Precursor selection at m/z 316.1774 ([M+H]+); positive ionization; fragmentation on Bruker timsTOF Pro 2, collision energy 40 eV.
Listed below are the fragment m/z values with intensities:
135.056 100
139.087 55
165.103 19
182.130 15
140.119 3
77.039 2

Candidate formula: C16H21N5O2. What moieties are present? amide; piperidine; pyrazole. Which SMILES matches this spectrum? c1(C2CCCN(C(=O)c3n[nH]c4c3CCC4)C2C)nnc(C)o1. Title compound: (2S,3S)-1-{1H,4H,5H,6H-cyclopenta[c]pyrazole-3-carbonyl}-2-methyl-3-(5-methyl-1,3,4-oxadiazol-2-yl)piperidine.
